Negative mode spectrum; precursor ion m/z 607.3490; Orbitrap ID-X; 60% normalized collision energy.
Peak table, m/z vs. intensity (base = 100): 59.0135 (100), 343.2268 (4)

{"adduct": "[M+HCOO]-", "neutral_mass": "562.3506", "formula": "C32H50O8", "class": "Lipids and lipid-like molecules > Steroids and steroid derivatives > Cucurbitacins", "groups": "ester; ketone; alcohol; steroid-type tetracycle", "name": "Cucurbitacin IIa", "smiles": "C1C(=O)C2(C)C3CC(O)C(O)C(C)(C)C3=CCC2C2(C)CC(O)C(C(C)(O)C(=O)CCC(C)(C)OC(C)=O)C12C", "main_genus": "Hemsleya"}
